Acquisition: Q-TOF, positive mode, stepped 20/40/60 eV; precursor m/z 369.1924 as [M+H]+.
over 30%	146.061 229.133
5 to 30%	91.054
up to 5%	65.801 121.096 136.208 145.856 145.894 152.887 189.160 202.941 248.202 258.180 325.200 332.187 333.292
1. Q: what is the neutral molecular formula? C20H24N4O3
2. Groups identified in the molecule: methoxy; tertiary amine; nitrile; benzene ring; piperidine
3. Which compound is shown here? 2-methoxy-5-[(2-{5-[(2R)-oxolan-2-yl]-1,3,4-oxadiazol-2-yl}piperidin-1-yl)methyl]benzonitrile
4. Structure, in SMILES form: COc1ccc(CN2CCCCC2c2nnc(C3CCCO3)o2)cc1C#N
